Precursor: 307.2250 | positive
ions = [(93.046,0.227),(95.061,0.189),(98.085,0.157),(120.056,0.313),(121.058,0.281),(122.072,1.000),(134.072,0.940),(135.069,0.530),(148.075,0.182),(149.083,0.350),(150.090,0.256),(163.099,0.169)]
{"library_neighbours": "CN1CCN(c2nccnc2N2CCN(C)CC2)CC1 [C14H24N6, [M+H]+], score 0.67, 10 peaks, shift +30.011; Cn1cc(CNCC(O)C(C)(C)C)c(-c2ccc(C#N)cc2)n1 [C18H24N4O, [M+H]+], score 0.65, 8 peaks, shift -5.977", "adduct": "[M+H]+", "neutral_mass": "306.2168", "formula": "C15H26N6O", "fragments": "163.099 C8H11N4+; 149.083 C7H9N4+; 135.069 C6H7N4+; 134.072 C7H8N3+; 122.072 C6H8N3+; 120.056 C6H6N3+; 95.061 C5H7N2+; 93.046 C5H5N2+", "smiles": "N1(c2nccnc2N(C)C)CCN(CC(=O)NC(C)C)CC1", "instrument": "Bruker timsTOF Pro 2", "collision_energy": "60 eV", "ccs": "180.3"}
